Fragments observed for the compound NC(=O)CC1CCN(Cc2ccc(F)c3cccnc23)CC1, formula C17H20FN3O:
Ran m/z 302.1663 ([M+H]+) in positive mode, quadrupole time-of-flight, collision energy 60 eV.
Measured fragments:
107.029 (2)  113.039 (3)[C9H5+]  133.045 (27)  134.041 (18)  140.050 (16)[C10H6N+]  159.048 (13)[C10H6FN+]  160.056 (100)[C10H7FN+]
Ion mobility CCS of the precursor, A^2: 167.7
